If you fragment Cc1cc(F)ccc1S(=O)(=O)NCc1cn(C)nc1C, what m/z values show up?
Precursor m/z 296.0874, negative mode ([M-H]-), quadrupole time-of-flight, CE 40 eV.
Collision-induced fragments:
ms2 = [(296.0870,2),(188.0188,100),(173.0074,5),(152.0283,5),(124.0577,18),(109.0457,16),(95.0607,3),(79.9812,4),(78.9740,5),(77.9653,2),(64.9709,4),(63.9625,4)]
CCS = 166.2
